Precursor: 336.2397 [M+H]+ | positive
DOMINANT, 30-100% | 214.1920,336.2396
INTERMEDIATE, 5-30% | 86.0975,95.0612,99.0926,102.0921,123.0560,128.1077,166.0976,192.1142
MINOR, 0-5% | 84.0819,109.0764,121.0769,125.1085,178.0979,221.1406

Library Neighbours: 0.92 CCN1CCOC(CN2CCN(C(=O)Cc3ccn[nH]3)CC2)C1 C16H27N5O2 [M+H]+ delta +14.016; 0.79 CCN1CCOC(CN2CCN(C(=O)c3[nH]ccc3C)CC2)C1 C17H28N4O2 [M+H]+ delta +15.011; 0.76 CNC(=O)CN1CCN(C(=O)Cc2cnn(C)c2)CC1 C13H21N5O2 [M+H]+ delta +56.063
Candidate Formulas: C17H29N5O2 (+0.9 ppm), C15H28F3N5 (+8.2 ppm), C17H34FNO2S (+8.9 ppm), C14H33N5O2S (-9.2 ppm), C12H27F2N9 (-9.9 ppm); 11 CHNOPSFCl formulas within 10 ppm
Formula: C17H29N5O2
Fragments: 214.1920 C11H24N3O+, 128.1077 C7H14NO+, 95.0612 C5H7N2+
Smiles: CCN1CCOC(CN2CCN(C(=O)Cc3cc(C)[nH]n3)CC2)C1
Instrument: Bruker timsTOF Pro 2
Collision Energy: stepped 20/40/60 eV
Ccs: 269.4
